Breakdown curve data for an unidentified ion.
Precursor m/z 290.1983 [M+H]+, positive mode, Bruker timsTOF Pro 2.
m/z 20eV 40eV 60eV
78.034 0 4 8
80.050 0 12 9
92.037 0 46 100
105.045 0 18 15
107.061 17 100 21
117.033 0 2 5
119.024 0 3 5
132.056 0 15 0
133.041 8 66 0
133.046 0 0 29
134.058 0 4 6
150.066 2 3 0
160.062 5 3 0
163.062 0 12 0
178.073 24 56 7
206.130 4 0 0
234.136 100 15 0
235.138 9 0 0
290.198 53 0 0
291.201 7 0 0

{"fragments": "234.136 C11H16N5O+; 178.073 C7H8N5O+; 163.062 C7H7N4O+; 80.050 C5H6N+", "formula": "C15H23N5O", "smiles": "CCC(C)N(C(=O)c1cnc2c(c1)nnn2C)C(C)CC", "name": "N,N-bis(butan-2-yl)-3-methyl-3H-[1,2,3]triazolo[4,5-b]pyridine-6-carboxamide"}
